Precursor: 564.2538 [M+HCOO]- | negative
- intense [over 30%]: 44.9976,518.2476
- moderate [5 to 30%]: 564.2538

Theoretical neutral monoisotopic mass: 519.2570
Possible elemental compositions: C20H46N3O6PS2 (-1.9 ppm), C25H37F4N3O2S (+2.6 ppm), C25H32F3N7O2 (-2.6 ppm), C15H38N9O9P (+5.0 ppm); 115 CHNOPSFCl formulas within 5 ppm
Molecular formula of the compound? C25H32F3N7O2
Major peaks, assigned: 518.2476 C25H31F3N7O2-
Can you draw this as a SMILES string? CC(=O)N1CCN(CCOc2ccc(C3CCN(C4=Nn5c(nnc5C(F)(F)F)CC4)CC3)cc2)CC1
Instrument: Orbitrap ID-X
Collision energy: 15% (normalized)
